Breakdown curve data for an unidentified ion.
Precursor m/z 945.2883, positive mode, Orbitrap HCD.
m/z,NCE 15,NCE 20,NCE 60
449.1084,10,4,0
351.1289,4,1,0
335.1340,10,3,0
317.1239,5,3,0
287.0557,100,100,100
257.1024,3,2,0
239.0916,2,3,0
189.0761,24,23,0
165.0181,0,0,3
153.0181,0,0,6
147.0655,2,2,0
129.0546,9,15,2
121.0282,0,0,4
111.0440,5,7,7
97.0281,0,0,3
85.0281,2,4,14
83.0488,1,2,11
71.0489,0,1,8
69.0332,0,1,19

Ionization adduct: [M+H]+
Identify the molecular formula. C41H52O25
Which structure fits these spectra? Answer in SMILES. CC(=O)OC1C(C)OC(OC2C(Oc3c(-c4ccc(O)cc4)oc4cc(OC5OC(CO)C(O)C(O)C5O)cc(O)c4c3=O)OC(COC3OC(C)C(O)C(O)C3O)C(O)C2O)C(O)C1O
